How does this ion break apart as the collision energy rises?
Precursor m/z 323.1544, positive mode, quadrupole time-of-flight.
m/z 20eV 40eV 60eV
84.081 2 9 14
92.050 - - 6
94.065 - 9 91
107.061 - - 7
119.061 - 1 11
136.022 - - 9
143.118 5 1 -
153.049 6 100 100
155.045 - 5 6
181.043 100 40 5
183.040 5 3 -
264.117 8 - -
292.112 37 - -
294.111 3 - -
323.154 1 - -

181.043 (C8H9N2OS+) is most intense at low collision energy but is overtaken by 153.049 (C7H9N2S+) at high collision energy.
adduct	[M+H]+
fragments	292.112 C14H18N3O2S+, 181.043 C8H9N2OS+, 153.049 C7H9N2S+, 119.061 C7H7N2+, 94.065 C6H8N+, 84.081 C5H10N+
formula	C15H22N4O2S
smiles	S(CC(=O)N1CCCCC1C(=O)NC)c1nc(C)cc(C)n1
